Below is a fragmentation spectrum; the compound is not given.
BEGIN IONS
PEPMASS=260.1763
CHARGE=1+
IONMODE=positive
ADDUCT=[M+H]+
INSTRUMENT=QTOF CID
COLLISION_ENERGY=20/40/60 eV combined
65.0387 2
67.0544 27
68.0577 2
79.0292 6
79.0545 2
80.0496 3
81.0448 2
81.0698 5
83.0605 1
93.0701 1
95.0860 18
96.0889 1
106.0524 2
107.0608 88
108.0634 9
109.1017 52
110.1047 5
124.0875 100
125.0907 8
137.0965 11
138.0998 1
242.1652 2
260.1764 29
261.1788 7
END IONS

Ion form [M+H]+; neutral M computed as 260.1763 - 1.0073 = 259.1690.
6 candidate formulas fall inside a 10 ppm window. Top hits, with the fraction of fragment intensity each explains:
C15H21N3O +2.2 ppm, 91%
C12H22FN3O2 -2.2 ppm, 63%
C13H26NO2P -4.2 ppm, 34%
C14H26ClNO -4.9 ppm, 29%
C8H18FN9 +8.1 ppm, 87%
Alternative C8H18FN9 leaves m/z 242.1652 unexplained; C15H21N3O annotates it as C15H20N3+.
Consensus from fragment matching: C15H21N3O (+2.2 ppm error, RDBE 7).
Annotated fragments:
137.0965 C9H13O+, loss of C6H9N3
124.0875 C6H10N3+, loss of C9H12O
109.1017 C8H13+, loss of C7H9N3O
107.0608 C6H7N2+, loss of C9H15NO
95.0860 C7H11+, loss of C8H11N3O
79.0292 C4H3N2+, loss of C11H19NO
67.0544 C5H7+, loss of C10H15N3O
Substructure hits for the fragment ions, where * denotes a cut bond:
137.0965 *C(=O)CC1CC2CCC1C2
124.0875 *NC(C)c1cnccn1
109.1017 *CC1CC2CCC1C2
107.0608 *C(C)c1cnccn1
Answer: C15H21N3O, CC(NC(=O)CC1CC2CCC1C2)c1cnccn1
